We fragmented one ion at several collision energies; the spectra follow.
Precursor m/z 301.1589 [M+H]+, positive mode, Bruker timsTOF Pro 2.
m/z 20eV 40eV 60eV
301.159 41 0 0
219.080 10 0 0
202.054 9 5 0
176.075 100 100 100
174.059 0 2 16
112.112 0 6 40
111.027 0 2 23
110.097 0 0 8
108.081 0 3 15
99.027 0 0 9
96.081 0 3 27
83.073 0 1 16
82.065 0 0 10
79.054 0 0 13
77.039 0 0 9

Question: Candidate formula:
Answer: C14H24N2O3S
Question: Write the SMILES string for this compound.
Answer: O=S1(=O)CC2CN(C(=O)NC3CC(C)(C)C3)CC2(C)C1
